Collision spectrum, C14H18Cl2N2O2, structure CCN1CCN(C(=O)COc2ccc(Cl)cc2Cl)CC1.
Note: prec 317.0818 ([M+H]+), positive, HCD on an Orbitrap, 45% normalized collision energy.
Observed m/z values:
ion at 71.0726, 100 (C4H9N+)
ion at 58.0649, 53 (C3H8N+)
ion at 56.0492, 38 (C3H6N+)
ion at 113.0832, 25 (C6H11NO+)
ion at 72.0805, 23 (C4H10N+)
ion at 84.0805, 20 (C5H10N+)
ion at 115.1227, 18 (C6H15N2+)
ion at 113.1071, 8 (C6H13N2+)
